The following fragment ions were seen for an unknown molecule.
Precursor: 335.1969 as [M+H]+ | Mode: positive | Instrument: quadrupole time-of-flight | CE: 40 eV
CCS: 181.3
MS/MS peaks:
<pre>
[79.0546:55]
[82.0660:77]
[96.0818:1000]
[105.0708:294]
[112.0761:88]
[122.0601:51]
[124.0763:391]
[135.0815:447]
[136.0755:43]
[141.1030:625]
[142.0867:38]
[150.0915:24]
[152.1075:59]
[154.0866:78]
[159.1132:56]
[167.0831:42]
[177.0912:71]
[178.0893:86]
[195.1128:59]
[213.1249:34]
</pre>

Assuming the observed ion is [M+H]+, M is 335.1969 - 1.0073 = 334.1896 Da.
Candidates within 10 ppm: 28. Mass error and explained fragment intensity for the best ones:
C11H26N8O2S -1.0 ppm, 98%
C18H26N2O4 +1.1 ppm, 98%
C11H23FN8O3 +5.7 ppm, 98%
C14H22N8O2 +9.1 ppm, 97%
C13H24F2N6O2 -9.7 ppm, 97%
Parsimony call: C18H26N2O4 (+1.1 ppm, RDBE 7) beats C11H26N8O2S, which covers the fragments equally but needs more heteroatom kinds.
Sub-formulas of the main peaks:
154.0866 C8H12NO2+, loss of C10H15NO2
141.1030 C7H13N2O+, loss of C11H14O3
135.0815 C9H11O+, loss of C9H16N2O3
124.0763 C7H10NO+, loss of C11H17NO3
112.0761 C6H10NO+, loss of C12H17NO3
105.0708 C8H9+, loss of C10H18N2O4
96.0818 C6H10N+, loss of C12H17NO4
Q: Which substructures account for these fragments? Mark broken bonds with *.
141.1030 *N1CCCC(*)(CC(N)=O)C1
135.0815 *COc1c(C)cccc1C
112.0761 *CC1(O)CCCN(*)C1
105.0708 *c1c(C)cccc1C
Structure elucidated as Cc1cccc(C)c1OCCC(=O)N1CCCC(O)(CC(N)=O)C1; its formula is C18H26N2O4.
